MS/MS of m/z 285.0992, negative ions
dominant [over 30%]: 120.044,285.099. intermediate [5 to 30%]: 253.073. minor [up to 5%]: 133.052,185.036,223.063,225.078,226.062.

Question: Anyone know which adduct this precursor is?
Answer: [M-H]-
Question: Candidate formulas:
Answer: C14H14N4O3 (-0.4 ppm), C14H22O2S2 (+1.2 ppm), C9H15ClN8O (+2.6 ppm), C8H15N8O2P (+3.2 ppm), C9H17F3N4OS (-3.6 ppm); 17 CHNOPSFCl formulas within 5 ppm
Question: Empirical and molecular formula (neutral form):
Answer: C14H14N4O3
Question: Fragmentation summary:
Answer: 253.073 C13H9N4O2-, 133.052 C6H5N4-, 120.044 C5H4N4-
Question: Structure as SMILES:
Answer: COc1cc2c(cc1CNc1n[nH]c(C)c1C#N)OCO2
Question: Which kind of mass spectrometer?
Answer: Orbitrap ID-X
Question: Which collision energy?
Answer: NCE 20
